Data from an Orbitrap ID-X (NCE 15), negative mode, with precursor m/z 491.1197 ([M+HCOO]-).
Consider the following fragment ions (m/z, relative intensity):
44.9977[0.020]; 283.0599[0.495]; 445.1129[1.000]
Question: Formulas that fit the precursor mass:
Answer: C22H22O10 (+0.4 ppm), C19H25ClF5O2P (+3.2 ppm), C19H19F5N4OS (+3.4 ppm), C10H26Cl2F2N8O3S (+4.8 ppm); 157 CHNOPSFCl formulas within 5 ppm
Question: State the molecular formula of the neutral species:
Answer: C22H22O10
Question: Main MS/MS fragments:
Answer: 445.1129 C22H21O10-, 283.0599 C16H11O5-
Question: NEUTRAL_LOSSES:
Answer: CH2O2 (formic acid from the adduct) to 445.1129
Question: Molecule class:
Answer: Phenylpropanoids and polyketides / Flavonoids
Question: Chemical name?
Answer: Oroxylin 7-O-glucoside
Question: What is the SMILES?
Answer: COc1c(OC2OC(CO)C(O)C(O)C2O)cc2oc(-c3ccccc3)cc(=O)c2c1O
